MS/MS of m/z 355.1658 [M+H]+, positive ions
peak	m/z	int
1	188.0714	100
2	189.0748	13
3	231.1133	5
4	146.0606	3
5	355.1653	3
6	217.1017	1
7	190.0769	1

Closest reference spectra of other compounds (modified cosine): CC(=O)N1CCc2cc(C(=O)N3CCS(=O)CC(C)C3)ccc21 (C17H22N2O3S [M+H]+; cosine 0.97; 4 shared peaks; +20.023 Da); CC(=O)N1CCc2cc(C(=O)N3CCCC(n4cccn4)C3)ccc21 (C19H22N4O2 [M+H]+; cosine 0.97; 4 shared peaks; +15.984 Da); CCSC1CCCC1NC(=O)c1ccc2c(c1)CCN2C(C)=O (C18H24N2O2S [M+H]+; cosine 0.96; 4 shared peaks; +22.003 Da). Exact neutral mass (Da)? 354.1580. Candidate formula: C20H22N2O4. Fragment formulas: 231.1133 C13H15N2O2+, 188.0714 C11H10NO2+. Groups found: amide, methoxy, benzene ring. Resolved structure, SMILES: COc1ccc(OCCNC(=O)c2ccc3c(c2)CCN3C(C)=O)cc1. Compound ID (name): 1-acetyl-N-[2-(4-methoxyphenoxy)ethyl]-2,3-dihydro-1H-indole-5-carboxamide. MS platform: Bruker timsTOF Pro 2. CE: 20 eV. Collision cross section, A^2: 193.4.
